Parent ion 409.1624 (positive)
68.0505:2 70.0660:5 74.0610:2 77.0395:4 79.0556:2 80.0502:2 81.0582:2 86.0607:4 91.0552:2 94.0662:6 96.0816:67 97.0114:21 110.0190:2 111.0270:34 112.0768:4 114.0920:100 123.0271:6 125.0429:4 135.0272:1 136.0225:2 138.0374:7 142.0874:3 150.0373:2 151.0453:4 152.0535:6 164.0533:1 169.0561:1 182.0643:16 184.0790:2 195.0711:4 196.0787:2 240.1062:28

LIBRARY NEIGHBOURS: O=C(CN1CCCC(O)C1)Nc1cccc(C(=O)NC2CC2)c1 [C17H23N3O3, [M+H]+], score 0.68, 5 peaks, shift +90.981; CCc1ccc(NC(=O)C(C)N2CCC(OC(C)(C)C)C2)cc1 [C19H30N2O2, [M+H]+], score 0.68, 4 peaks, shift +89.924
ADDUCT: [M+H]+
NEUTRAL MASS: 408.1541
FORMULA: C20H28N2O3S2
FRAGMENTS: 240.1062 C12H18NO2S+, 114.0920 C6H12NO+, 111.0270 C6H7S+, 97.0114 C5H5S+, 96.0816 C6H10N+
SMILES: OC(CCN1CCOC(c2ccsc2)C1)CN1CCOC(c2ccsc2)C1
INSTRUMENT: Bruker timsTOF Pro 2
COLLISION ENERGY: 60 eV
CCS: 203.6
